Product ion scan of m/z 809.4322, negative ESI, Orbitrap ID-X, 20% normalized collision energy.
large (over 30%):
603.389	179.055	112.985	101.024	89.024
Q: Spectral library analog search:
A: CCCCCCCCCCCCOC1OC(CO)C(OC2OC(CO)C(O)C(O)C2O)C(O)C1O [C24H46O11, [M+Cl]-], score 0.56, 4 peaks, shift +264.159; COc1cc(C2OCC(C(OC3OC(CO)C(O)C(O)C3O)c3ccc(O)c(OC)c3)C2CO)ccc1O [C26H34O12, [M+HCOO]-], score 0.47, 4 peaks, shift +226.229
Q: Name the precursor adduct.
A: [M-H]-
Q: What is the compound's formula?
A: C42H66O15
Q: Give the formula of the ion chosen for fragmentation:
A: C42H65O15-
Q: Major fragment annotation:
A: 603.389 C35H55O8-, 179.055 C6H11O6-, 101.024 C4H5O3-, 89.024 C3H5O3-
Q: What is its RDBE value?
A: 10
Q: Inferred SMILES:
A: CC1CCC2(C(=O)OC3OC(CO)C(O)C(O)C3O)CCC3(C(=O)O)C(=CCC4C5(C)CCC(OC6OC(CO)C(O)C(O)C6O)C(C)(C)C5CCC43C)C2C1C
Q: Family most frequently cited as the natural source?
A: Rubiaceae
